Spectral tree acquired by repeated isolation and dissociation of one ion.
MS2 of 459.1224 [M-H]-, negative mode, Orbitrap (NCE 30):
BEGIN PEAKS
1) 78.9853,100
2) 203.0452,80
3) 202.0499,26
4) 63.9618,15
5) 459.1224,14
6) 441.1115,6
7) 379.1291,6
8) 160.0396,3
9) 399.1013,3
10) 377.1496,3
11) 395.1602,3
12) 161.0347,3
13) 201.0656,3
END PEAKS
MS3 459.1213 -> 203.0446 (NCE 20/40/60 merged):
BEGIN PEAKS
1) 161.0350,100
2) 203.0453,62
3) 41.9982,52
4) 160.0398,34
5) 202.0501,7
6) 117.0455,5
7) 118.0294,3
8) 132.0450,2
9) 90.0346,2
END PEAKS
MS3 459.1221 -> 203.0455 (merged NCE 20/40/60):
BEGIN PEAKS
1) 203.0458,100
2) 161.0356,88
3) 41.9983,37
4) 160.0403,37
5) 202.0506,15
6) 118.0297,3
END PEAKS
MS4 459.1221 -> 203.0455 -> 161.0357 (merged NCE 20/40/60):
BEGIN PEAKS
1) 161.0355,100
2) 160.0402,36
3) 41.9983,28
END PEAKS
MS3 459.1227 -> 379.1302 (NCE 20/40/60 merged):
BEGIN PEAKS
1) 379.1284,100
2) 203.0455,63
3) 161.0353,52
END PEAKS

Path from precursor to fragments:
C22H23N2O7S- -(C12H16O4S)-> C10H7N2O3- -(C2H2O)-> C8H5N2O2-
C22H23N2O7S- -(CH4O2S)-> C21H19N2O5-
{"formula": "C22H24N2O7S", "smiles": "CCOc1cc(C(CS(C)(=O)=O)N2C(=O)c3cccc(NC(C)=O)c3C2=O)ccc1OC", "name": "Apremilast"}
